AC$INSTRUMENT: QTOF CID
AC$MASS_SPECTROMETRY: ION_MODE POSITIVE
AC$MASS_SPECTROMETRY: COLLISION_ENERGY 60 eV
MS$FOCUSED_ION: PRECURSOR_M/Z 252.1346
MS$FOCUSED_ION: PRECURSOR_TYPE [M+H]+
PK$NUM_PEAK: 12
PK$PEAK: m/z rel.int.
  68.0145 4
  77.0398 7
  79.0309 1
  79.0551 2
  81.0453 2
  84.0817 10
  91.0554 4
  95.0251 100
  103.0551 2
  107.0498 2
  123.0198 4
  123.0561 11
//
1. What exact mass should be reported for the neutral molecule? 251.1270
2. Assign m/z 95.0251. C4H3N2O+
3. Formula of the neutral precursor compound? C12H17N3O3
4. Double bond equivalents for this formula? 6
5. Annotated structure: CCOc1cnc(C(=O)N2CCCC2CO)cn1
